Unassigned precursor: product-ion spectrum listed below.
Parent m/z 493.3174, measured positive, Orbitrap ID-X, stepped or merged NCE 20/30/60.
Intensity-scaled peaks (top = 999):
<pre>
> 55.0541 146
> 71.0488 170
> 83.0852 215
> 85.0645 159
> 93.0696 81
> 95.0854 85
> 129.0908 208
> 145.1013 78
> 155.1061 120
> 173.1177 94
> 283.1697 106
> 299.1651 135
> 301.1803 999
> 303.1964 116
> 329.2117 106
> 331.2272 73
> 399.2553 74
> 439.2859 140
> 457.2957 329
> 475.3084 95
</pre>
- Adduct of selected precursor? [M+H-H2O]+
- What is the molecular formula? C28H46O8
- Tentative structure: CC(CC(O)C(C)(O)C1CCC2(O)C3=CC(=O)C4CC(O)C(O)CC4(C)C3CCC12C)C(C)(O)CO
